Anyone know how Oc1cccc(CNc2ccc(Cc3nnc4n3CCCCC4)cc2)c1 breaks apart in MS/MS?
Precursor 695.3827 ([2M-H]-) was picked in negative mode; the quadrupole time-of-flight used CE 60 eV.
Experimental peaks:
**> 30 %** 347.1878
**5–30 %** 240.1365
Ion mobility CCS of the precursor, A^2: 254.6
